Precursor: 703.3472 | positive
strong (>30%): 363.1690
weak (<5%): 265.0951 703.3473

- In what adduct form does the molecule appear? [2M+Na]+
- Neutral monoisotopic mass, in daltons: 340.1787
- What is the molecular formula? C20H24N2O3
- Which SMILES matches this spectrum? CCCOc1nc2ccccc2cc1C(=O)N1CCC12CCOCC2
- Identified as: 3-{7-oxa-1-azaspiro[3.5]nonane-1-carbonyl}-2-propoxyquinoline
- Which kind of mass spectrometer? Bruker timsTOF Pro 2
- CE: 20/40/60 eV combined
- Collision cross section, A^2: 267.4
